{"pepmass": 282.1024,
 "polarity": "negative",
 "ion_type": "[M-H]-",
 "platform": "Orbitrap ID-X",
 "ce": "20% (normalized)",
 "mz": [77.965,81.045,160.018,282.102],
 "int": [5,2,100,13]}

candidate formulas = C11H17N5O2S (-2.2 ppm), C9H11F2N9 (-3.1 ppm), C13H18ClN3O2 (+3.3 ppm), C11H14F5N3 (-3.9 ppm); 12 CHNOPSFCl formulas within 5 ppm
formula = C11H17N5O2S
fragments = 160.018 C4H6N3O2S-, 77.965 NO2S-
smiles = Cc1c(C(C)NS(=O)(=O)c2cnn(C)c2)cnn1C
